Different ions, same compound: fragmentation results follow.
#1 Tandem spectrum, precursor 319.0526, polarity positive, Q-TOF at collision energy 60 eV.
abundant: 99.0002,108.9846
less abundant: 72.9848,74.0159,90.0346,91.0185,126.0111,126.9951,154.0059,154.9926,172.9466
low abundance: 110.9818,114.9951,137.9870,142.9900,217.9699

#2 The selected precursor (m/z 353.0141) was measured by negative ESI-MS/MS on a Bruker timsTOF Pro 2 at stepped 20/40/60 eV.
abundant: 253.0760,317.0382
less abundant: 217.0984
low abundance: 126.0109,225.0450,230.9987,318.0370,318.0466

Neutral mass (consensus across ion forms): 318.0453 from 319.0526 as [M+H]+; 318.0447 from 353.0141 as [M+Cl]-
Q: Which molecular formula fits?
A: C12H15ClN2O4S
Q: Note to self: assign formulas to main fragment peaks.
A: from the [M+Cl]- precursor, 318.0466 C12H15ClN2O4S-, 317.0382 C12H14ClN2O4S-, 126.0109 C6H5ClN-
Q: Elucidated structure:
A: CC1(O)CCN(C(=O)c2ccc(S(N)(=O)=O)c(Cl)c2)C1
